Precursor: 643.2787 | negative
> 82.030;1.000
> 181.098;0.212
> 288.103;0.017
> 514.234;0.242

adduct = [M+HCOO]-
neutral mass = 598.2803
formula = C31H39FN4O7
precursor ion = C32H40FN4O9-
fragments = 181.098 C9H13N2O2-, 82.030 C4H4NO-
class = Carboxylic acid derivatives
smiles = CCOC(=O)C=CC(CC1CCNC1=O)NC(=O)C(CC(=O)C(NC(=O)c1cc(C)on1)C(C)C)Cc1ccc(F)cc1
name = Rupintrivir
instrument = Orbitrap ID-X
collision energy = 20% (normalized)
